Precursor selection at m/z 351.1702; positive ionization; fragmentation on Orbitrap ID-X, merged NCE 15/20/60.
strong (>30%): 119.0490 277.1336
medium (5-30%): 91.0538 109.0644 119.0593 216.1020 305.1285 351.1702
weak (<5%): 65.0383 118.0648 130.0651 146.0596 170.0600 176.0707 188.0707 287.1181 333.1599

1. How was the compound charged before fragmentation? [M+H]+
2. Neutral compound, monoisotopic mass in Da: 350.1630
3. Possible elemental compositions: C21H22N2O3 (-0.3 ppm), C16H25F3N2OS (-3.0 ppm), C18H23FN2O4 (-3.6 ppm), C10H25ClF2N6O3 (-4.4 ppm), C18H29ClF2S (-4.9 ppm); 28 CHNOPSFCl formulas within 5 ppm
4. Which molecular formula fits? C21H22N2O3
5. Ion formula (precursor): C21H23N2O3+
6. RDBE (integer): 12
7. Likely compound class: Benzene and substituted derivatives / Benzoic acids and derivatives
8. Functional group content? ester; amide; benzene ring; indole
9. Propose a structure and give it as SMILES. c1(C(=O)NC(Cc2c[nH]c3ccccc23)C(=O)OCC)ccc(C)cc1
